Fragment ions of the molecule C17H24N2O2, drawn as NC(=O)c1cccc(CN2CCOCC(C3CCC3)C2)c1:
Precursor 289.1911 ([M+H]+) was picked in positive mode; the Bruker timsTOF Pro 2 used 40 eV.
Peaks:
| m/e | intensity | Annotation |
| ----- | ----- | ----- |
| 77.0397 | 3 | C6H5+ |
| 79.0552 | 4 | C6H7+ |
| 106.0661 | 17 | C7H8N+ |
| 116.0501 | 2 | C8H6N+ |
| 134.0606 | 100 | C8H8NO+ |
